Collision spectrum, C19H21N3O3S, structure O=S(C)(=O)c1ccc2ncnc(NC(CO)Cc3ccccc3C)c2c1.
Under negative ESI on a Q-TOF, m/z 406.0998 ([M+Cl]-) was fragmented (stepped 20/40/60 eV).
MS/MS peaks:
143.0480 7
220.0173 10
222.0315 17
222.0394 5
248.0511 67
265.0547 17
265.0588 7
370.1234 100 C19H20N3O3S-
CCS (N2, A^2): 192.8
